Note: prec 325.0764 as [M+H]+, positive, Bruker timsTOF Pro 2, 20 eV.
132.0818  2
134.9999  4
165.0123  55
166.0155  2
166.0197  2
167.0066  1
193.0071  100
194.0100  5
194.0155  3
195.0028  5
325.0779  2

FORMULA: C16H12N4O2S
SMILES: Cc1ccc(-c2noc(Cn3cnc4sccc4c3=O)n2)cc1
